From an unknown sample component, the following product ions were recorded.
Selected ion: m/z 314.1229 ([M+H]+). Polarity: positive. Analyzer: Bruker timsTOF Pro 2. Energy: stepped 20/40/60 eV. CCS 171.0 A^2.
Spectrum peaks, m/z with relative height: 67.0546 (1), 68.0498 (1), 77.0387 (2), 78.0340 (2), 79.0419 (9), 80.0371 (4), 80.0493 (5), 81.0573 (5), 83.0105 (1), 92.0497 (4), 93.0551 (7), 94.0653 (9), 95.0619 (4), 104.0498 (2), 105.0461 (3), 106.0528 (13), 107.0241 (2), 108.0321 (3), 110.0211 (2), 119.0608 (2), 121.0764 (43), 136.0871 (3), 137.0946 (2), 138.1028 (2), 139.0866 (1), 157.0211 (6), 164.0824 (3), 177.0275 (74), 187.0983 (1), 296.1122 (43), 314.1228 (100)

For [M+H]+ the neutral molecule weighs 314.1229 - 1.0073 = 313.1156.
Got 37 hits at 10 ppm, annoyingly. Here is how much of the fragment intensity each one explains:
C13H14F3N5O +1.8 ppm, 100%
C9H16N9O2P -2.7 ppm, 100%
C15H15N5O3 -6.0 ppm, 100%
C10H15N7O5 +6.9 ppm, 100%
Coverage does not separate C13H14F3N5O from C15H15N5O3; the formula is C13H14F3N5O (+1.8 ppm, RDBE 8).
Peak-by-peak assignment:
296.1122 C13H13F3N5+, loss of water (H2O)
177.0275 C6H4F3N2O+, loss of C7H11N3
157.0211 C6H3F2N2O+, loss of C7H12FN3
121.0764 C7H9N2+, loss of C6H6F3N3O
80.0493 C5H6N+, loss of C8H9F3N4O
Matched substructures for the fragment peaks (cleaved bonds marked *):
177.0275 *C(=O)c1cnn(CC(F)(F)F)c1
121.0764 *c1ccc(N(C)C)cn1
80.0493 *c1ccc(*)nc1
The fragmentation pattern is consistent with CN(C)c1ccc(NC(=O)c2cnn(CC(F)(F)F)c2)nc1, formula C13H14F3N5O.
